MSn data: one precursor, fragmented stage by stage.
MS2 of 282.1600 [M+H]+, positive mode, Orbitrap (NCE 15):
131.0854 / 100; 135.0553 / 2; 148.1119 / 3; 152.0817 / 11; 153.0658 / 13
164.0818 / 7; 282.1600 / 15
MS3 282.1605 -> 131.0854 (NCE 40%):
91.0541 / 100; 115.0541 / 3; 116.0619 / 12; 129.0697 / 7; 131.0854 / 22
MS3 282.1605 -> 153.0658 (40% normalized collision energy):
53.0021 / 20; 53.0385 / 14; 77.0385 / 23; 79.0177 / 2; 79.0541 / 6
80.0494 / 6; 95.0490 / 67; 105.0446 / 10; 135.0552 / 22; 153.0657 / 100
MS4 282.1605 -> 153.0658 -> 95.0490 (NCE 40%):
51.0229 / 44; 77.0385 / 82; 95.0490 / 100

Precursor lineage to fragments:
C17H20N3O+ -(C7H9N3O)-> C10H11+
What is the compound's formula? C17H19N3O
Structural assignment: C1CC1c1cc(C(=O)NC(c2ccccc2)C2CC2)n[nH]1
